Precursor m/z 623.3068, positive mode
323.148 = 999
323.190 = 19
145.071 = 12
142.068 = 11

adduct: [2M+Na]+
neutral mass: 300.1586
formula: C16H20N4O2
name: rac-(5R,7S)-5,7-dimethyl-N-[(5-methylpyridin-2-yl)methyl]-1H,4H,5H,7H-pyrano[3,4-c]pyrazole-3-carboxamide
smiles: Cc1ccc(CNC(=O)c2n[nH]c3c2CC(C)OC3C)nc1
instrument: Bruker timsTOF Pro 2
collision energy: 60 eV
ccs: 243.7
